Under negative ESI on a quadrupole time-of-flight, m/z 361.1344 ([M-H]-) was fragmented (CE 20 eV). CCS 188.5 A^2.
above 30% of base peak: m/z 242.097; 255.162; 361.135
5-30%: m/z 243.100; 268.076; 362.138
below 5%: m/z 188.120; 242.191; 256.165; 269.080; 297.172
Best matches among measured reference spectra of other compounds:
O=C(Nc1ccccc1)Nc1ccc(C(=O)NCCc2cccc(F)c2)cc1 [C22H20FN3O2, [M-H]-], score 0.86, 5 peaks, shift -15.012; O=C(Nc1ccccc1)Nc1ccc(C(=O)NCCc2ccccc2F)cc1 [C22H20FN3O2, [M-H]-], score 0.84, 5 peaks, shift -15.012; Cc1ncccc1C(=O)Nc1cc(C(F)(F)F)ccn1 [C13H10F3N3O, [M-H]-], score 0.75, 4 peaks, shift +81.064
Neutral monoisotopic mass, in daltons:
362.1413
Candidate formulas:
C17H22N4O3S (+1.1 ppm), C12H25F3N4OS2 (-1.4 ppm), C13H21F2N6O2P (-4.1 ppm), C16H26O7S (+4.8 ppm), C16H27Cl2F3O (+7.1 ppm); 92 CHNOPSFCl formulas within 10 ppm
State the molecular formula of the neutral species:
C17H22N4O3S
Give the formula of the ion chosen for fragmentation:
C17H21N4O3S-
Predicted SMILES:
O=C(CS(=O)(=O)c1nc(CCC2CCCC2)n[nH]1)Nc1ccccc1
